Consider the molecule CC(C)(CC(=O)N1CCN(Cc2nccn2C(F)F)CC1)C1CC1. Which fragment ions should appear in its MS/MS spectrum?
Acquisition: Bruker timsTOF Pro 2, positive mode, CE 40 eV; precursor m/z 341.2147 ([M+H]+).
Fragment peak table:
m/z 70.066/2(C4H8N+) 83.086/11(C6H11+) 97.102/3(C7H13+) 99.092/100(C5H11N2+) 125.097/3(C8H13O+) 131.042/6(C5H5F2N2+) 223.181/30(C13H23N2O+)
